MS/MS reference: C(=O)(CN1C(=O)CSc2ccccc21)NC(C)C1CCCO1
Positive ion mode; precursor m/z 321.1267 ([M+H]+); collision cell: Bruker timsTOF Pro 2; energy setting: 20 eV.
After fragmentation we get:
Tall (> 30 %): 178.0327 / 206.0279
Medium (5–30 %): 116.1072 / 150.0379 / 208.0251 / 321.1261
Short (≤ 5 %): 180.0299
